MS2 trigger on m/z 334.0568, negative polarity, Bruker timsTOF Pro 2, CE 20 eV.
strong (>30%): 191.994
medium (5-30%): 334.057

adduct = [M-H]-
candidate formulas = C17H10FN5S (-0.1 ppm), C15H13NO8 (-0.1 ppm), C13H15F2NO5S (+0.5 ppm), C12H13N7OS2 (+5.3 ppm), C10H14ClF4N3O3 (-5.7 ppm); 84 CHNOPSFCl formulas within 10 ppm
formula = C13H15F2NO5S
smiles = O=C(O)CC1(NS(=O)(=O)c2ccc(F)c(F)c2)CCOCC1
